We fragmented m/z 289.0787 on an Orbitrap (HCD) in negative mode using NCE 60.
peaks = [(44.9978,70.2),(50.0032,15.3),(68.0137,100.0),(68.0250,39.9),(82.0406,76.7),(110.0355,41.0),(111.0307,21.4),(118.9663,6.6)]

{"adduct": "[M+HCOO]-", "formula": "C8H12N4O5", "class": "Organooxygen compounds / Carbohydrates and carbohydrate conjugates", "np_class": "Carbohydrates; Nucleosides", "smiles": "Nc1ncn(C2OC(CO)C(O)C2O)c(=O)n1", "name": "5-azacytidine"}
